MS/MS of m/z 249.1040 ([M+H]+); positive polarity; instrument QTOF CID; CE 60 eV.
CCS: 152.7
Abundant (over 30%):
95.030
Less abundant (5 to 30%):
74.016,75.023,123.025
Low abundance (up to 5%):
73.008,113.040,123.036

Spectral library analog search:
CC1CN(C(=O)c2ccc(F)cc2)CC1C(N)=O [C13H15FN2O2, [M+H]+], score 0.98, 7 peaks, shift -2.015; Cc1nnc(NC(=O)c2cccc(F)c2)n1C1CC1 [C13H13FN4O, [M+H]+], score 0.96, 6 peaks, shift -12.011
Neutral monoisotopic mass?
248.0961
Formulas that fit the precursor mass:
C15H17ClO (-0.3 ppm), C8H16F4N2S (-1.2 ppm), C10H14F2N2O3 (-2.1 ppm), C13H13FN2O2 (+2.5 ppm); 17 CHNOPSFCl formulas within 10 ppm
What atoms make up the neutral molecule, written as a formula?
C13H13FN2O2
Product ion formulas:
95.030 C6H4F+, 75.023 C6H3+, 74.016 C6H2+
How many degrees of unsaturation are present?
8
What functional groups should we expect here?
amide, benzene ring, aryl fluoride
Output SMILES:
c1(CN(C)C(=O)c2cccc(F)c2)cc(C)on1
What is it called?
3-fluoro-N-methyl-N-[(5-methyl-1,2-oxazol-3-yl)methyl]benzamide
